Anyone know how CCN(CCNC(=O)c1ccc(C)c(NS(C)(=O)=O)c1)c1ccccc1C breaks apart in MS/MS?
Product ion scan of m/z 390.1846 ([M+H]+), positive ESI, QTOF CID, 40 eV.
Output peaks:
Peak: 257.0779 / 36
Peak: 255.0803 / 511
Peak: 212.0381 / 48
Peak: 176.0951 / 1000
Peak: 133.0887 / 39
Peak: 133.0528 / 64
Peak: 105.0573 / 22
